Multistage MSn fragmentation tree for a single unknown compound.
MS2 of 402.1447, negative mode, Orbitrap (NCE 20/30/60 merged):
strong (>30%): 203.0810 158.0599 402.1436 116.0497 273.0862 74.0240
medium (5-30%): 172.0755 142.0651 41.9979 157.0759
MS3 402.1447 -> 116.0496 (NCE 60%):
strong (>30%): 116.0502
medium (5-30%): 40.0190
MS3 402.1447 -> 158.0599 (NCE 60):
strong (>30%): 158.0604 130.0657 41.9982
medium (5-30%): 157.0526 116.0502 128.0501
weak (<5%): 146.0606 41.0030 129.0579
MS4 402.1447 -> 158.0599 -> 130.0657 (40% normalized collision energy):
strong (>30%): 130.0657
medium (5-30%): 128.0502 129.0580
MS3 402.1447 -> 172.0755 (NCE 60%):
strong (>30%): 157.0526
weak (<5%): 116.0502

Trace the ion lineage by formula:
C23H20N3O4- -(C15H14N2O4)-> C8H6N-
C23H20N3O4- -(C12H10N2O3)-> C11H10NO-
{"adduct": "[M-H]-", "formula": "C23H21N3O4", "smiles": "Cc1cc(=O)n(CC(=O)NC(Cc2c[nH]c3ccccc23)C(=O)O)c2ccccc12"}
